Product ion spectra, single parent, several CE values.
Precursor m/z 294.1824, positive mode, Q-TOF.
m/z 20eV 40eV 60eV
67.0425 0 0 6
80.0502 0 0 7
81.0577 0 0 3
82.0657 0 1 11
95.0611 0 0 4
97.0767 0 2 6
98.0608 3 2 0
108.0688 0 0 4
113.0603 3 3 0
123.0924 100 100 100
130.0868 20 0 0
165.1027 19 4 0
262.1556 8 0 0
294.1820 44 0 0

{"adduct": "[M+H]+", "formula": "C15H23N3O3", "smiles": "COC(=O)C1(CNC(=O)CC(C)c2c(C)n[nH]c2C)CC1"}
